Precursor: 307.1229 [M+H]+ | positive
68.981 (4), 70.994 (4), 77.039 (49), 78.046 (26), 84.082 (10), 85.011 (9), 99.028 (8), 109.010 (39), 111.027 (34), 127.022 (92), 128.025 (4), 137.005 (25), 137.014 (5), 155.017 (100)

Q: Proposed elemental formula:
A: C14H18N4O2S
Q: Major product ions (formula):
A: 155.017 C7H7O2S+; 127.022 C6H7OS+; 77.039 C6H5+
Q: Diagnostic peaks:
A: 84.082 = tetrahydropyridinium (piperidine type)
Q: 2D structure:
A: Cc1sc(C(=O)O)cc1CN1CCCC(n2cncn2)C1
Q: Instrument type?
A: Bruker timsTOF Pro 2
Q: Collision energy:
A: 60 eV
Q: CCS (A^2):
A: 170.6
